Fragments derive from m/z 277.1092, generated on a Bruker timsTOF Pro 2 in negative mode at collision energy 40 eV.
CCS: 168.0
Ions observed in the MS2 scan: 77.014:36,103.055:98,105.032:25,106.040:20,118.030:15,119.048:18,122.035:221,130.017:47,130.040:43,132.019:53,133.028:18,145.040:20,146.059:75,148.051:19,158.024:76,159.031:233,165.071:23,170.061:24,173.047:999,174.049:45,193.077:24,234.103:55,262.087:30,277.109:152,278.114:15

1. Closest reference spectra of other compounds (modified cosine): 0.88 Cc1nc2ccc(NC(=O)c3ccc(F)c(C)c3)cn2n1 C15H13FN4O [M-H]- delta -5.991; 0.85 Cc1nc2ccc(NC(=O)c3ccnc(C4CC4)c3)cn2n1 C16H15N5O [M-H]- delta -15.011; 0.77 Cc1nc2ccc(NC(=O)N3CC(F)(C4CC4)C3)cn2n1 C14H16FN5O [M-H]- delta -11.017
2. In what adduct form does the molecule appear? [M-H]-
3. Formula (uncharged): C16H14N4O
4. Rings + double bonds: 12
5. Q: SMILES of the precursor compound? C=Cc1ccc(C(=O)Nc2ccc3nc(C)nn3c2)cc1
